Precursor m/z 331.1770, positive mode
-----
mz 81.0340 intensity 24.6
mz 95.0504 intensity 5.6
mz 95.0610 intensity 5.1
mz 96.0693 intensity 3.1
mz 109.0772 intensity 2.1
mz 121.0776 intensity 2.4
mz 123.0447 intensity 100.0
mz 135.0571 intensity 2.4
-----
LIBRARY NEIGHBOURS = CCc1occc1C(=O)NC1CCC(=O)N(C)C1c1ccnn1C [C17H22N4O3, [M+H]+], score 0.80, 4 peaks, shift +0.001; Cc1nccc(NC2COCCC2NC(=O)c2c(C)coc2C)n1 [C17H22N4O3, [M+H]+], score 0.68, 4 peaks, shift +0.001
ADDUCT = [M+H]+
FORMULA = C17H22N4O3
RDBE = 9
GROUPS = amide; lactam; furan; pyrazole
SMILES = Cc1cc(C(=O)NC2CCC(=O)N(C)C2c2ccnn2C)c(C)o1
INSTRUMENT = Bruker timsTOF Pro 2
COLLISION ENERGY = 60 eV
CCS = 183.5
